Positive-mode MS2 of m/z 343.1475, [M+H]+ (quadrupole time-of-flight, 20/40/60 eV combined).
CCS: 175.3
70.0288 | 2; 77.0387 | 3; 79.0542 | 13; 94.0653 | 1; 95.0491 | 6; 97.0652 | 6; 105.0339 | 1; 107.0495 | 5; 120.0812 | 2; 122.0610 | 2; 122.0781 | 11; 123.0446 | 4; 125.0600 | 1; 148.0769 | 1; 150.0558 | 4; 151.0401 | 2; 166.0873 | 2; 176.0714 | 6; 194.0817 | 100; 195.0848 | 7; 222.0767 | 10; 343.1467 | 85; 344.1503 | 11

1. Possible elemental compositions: C19H22N2O2S (+0.1 ppm), C10H24FN6O2PS (-0.3 ppm), C16H26ClF3S (+1.9 ppm), C16H20F2N2O4 (+3.2 ppm), C16H23FN2O3S (-3.3 ppm); 65 CHNOPSFCl formulas within 10 ppm
2. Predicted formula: C16H20F2N2O4
3. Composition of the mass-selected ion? C16H21F2N2O4+
4. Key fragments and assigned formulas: 222.0767 C11H12NO4+; 123.0446 C7H7O2+; 122.0781 C5H10F2N+; 107.0495 C7H7O+; 97.0652 C6H9O+; 95.0491 C6H7O+; 79.0542 C6H7+; 77.0387 C6H5+
5. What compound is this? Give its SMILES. CC(C(=O)N1CC(CC(F)F)C1)N1C(=O)C2C3CCC(O3)C2C1=O
